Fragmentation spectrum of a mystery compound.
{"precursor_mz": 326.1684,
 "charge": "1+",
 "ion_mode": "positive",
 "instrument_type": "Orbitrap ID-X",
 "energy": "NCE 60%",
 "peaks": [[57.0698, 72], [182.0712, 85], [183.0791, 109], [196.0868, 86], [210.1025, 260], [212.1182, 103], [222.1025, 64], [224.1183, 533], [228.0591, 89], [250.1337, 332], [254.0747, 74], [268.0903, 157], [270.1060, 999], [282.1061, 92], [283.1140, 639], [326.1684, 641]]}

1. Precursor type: [M+H]+
2. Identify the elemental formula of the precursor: C19H24N3S+
3. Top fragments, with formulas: 283.1140 C16H17N3S+, 270.1060 C15H16N3S+, 268.0903 C15H14N3S+
4. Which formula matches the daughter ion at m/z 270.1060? C15H16N3S+
5. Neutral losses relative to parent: C4H8 (butene) to 270.1060
6. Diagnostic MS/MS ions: 57.0698 = butyl cation
7. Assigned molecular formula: C19H23N3S
8. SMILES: CCCCc1ccc(-c2c(C#N)c(N)nc3c2CCCCC3)s1
9. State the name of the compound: 2-amino-4-(5-butylthiophen-2-yl)-6,7,8,9-tetrahydro-5H-cyclohepta[b]pyridine-3-carbonitrile
